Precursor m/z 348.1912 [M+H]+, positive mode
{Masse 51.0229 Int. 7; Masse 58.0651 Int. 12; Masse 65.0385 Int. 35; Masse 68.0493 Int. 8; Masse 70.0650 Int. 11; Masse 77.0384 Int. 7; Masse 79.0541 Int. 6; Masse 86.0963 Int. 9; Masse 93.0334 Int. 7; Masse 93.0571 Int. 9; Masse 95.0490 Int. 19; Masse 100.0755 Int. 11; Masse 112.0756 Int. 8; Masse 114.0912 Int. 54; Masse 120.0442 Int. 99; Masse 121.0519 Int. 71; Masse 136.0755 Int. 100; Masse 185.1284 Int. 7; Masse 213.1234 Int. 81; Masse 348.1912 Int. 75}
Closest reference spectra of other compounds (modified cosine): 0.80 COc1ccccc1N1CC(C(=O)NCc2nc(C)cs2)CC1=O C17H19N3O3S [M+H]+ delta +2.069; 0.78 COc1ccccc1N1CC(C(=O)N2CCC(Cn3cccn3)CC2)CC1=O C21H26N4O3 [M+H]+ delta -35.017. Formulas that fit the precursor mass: C14H29F3NO3P (+0.6 ppm), C16H27F2N3OS (-1.1 ppm), C18H25N3O4 (-1.7 ppm), C9H24F3N9S (+3.4 ppm); 18 CHNOPSFCl formulas within 5 ppm. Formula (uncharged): C18H25N3O4. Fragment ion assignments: 213.1234 C10H17N2O3+; 136.0755 C8H10NO+; 121.0519 C7H7NO+; 120.0442 C7H6NO+; 114.0912 C6H12NO+. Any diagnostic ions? 100.0755 = methylene-morpholinium; 70.0650 = pyrrolinium (proline/pyrrolidine immonium). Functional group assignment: amide, lactam, methoxy, tertiary amine, benzene ring, morpholine. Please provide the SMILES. COc1ccccc1N1CC(C(=O)NCC2CN(C)CCO2)CC1=O. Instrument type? Orbitrap ID-X, MSn scans merged into one pseudo-MS2. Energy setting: stepped or merged NCE 20/30/40/60.
